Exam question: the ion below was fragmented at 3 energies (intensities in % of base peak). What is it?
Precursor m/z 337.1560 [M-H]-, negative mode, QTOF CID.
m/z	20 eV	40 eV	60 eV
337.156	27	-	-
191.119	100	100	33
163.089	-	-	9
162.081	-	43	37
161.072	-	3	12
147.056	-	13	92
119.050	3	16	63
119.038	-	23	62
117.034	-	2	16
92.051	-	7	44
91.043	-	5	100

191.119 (C11H15N2O-) is most intense at low collision energy but is overtaken by 91.043 (C6H5N-) at high collision energy.
Annotate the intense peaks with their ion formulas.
191.119 C11H15N2O-; 162.081 C9H10N2O-; 161.072 C9H9N2O-; 119.050 C8H7O-; 119.038 C7H5NO-; 117.034 C8H5O-; 92.051 C6H6N-; 91.043 C6H5N-
Q: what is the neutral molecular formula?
C20H22N2O3
In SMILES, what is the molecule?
CCN(CC)C(=O)c1ccc(NC(=O)C2Cc3ccccc3O2)cc1
